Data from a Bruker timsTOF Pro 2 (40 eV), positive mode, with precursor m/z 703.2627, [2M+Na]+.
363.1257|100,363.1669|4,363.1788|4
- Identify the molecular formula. C18H20N4OS
- Double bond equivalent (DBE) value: 11
